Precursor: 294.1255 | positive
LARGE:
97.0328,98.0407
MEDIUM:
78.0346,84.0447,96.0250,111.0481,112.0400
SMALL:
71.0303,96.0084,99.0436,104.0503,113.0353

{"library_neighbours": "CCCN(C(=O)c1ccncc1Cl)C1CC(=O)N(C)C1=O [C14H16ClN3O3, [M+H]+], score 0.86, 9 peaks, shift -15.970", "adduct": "[M+H]+", "neutral_mass": "293.1176", "formula": "C14H16FN3O3", "groups": "amide; imide; pyridine; aryl fluoride", "smiles": "CCCN(C(=O)c1ccncc1F)C1CC(=O)N(C)C1=O", "name": "3-fluoro-N-(1-methyl-2,5-dioxopyrrolidin-3-yl)-N-propylpyridine-4-carboxamide", "instrument": "Bruker timsTOF Pro 2", "collision_energy": "60 eV", "ccs": "172.3"}
